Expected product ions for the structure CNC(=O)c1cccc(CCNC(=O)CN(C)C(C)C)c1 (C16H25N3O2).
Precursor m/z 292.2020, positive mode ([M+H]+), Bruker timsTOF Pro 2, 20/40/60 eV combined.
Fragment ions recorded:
MZ: [86.0969,103.0548,105.0704,131.0495,133.0654,148.0764,162.0919,179.1185,219.1135,250.1556,261.1596,292.2025]
relInt: [0.41,0.03,0.05,0.03,0.08,0.09,0.21,0.16,0.05,0.32,0.03,1.00]
